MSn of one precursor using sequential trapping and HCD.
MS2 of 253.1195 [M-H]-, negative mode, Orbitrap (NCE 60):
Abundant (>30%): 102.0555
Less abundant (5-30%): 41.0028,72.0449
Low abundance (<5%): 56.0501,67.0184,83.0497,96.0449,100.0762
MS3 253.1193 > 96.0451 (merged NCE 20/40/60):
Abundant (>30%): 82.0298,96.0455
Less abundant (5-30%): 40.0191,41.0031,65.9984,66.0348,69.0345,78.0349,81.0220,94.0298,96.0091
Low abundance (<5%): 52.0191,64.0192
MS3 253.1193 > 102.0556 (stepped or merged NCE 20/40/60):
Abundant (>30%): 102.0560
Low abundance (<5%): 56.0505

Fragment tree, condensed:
C12H17N2O4- -(C7H11NO3)-> C5H6NO-
C12H17N2O4- -(C8H9NO2)-> C4H8NO2-
{"formula": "C12H18N2O4", "smiles": "Cc1noc(C)c1CCC(=O)N(C)C(C)C(=O)O"}
